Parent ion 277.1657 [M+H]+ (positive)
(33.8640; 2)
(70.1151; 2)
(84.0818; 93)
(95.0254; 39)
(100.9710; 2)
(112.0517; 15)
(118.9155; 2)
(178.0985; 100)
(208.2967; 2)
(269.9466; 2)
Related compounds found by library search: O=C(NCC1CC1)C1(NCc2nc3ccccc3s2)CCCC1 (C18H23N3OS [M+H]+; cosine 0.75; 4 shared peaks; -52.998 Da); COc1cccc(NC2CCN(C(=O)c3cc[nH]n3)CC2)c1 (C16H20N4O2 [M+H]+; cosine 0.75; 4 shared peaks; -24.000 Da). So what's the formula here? C14H20N4O2. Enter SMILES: O=C(NC1(C(=O)NCC2CC2)CCCC1)c1cc[nH]n1. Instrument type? Bruker timsTOF Pro 2. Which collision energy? 40 eV. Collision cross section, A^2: 246.5.
